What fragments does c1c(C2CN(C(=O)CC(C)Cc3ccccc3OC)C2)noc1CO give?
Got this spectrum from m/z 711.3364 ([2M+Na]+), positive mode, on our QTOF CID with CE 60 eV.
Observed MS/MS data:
155.083:6 191.105:3 201.066:56[C11H9N2O2+] 367.163:100[C19H24N2NaO4+]
